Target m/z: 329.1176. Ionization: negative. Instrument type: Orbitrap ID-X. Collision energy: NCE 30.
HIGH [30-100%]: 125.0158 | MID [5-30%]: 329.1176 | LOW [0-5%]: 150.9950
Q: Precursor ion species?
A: [M-H]-
Q: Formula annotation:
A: C17H19ClN4O
Q: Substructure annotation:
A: amide, benzene ring, piperidine, pyrimidine, aryl chloride
Q: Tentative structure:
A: O=C(Cc1ccc(Cl)cc1)Nc1cnc(N2CCCCC2)nc1
Q: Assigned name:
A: 2-(4-CHLOROPHENYL)-N-[2-(PIPERIDIN-1-YL)PYRIMIDIN-5-YL]ACETAMIDE
